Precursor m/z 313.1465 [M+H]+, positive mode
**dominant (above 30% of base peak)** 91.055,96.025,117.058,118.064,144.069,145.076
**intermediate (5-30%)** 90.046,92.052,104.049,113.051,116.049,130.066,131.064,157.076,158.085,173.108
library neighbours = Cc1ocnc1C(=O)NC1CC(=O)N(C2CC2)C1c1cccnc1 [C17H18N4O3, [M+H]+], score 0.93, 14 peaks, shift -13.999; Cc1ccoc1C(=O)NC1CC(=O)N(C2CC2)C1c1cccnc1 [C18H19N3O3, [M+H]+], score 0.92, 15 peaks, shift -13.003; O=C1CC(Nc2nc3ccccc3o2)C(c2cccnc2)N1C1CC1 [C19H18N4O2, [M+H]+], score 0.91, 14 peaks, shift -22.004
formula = C17H17FN4O
precursor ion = C17H18FN4O+
fragments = 145.076 C9H9N2+; 130.066 C9H8N+; 118.064 C8H8N+; 113.051 C5H6FN2+; 96.025 C5H3FN+
smiles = O=C1CC(Nc2ncccc2F)C(c2cccnc2)N1C1CC1
instrument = Bruker timsTOF Pro 2
collision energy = 60 eV
ccs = 176.6
